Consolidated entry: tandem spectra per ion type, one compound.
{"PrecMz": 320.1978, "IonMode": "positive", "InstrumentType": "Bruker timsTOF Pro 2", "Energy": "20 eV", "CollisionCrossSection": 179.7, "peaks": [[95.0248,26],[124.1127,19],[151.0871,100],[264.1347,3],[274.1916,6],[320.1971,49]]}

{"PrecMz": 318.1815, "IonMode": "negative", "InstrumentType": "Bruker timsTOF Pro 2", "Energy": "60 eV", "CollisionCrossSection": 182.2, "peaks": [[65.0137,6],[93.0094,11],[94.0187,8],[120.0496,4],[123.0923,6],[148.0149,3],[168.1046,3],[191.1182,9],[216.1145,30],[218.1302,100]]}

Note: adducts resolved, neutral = 319.1905 from 320.1978 as [M+H]+, 319.1888 from 318.1815 as [M-H]-.
{"formula": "C17H25N3O3", "fragments": "from the [M+H]+ precursor, 274.1916 C16H24N3O+; 151.0871 C8H11N2O+; 124.1127 C8H14N+; 95.0248 C4H3N2O+", "smiles": "CC(C)(C)n1cc(C(=O)N2C(C(=O)O)CC3CCCCC32)cn1"}
